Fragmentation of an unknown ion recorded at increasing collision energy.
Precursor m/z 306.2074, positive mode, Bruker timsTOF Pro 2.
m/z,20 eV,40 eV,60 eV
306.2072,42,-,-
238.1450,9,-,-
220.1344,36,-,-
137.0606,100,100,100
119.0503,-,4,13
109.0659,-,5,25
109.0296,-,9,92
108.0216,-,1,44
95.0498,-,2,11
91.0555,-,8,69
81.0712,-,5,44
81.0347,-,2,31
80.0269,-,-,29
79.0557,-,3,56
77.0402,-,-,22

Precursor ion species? [M+H]+. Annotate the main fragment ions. 220.1344 C13H18NO2+, 137.0606 C8H9O2+, 119.0503 C8H7O+, 109.0659 C7H9O+, 109.0296 C6H5O2+, 108.0216 C6H4O2+, 95.0498 C6H7O+, 91.0555 C7H7+. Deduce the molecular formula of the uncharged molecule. C18H27NO3. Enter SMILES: CCCc1occc1C(=O)N1CCC(OC2CCCC2)CC1.
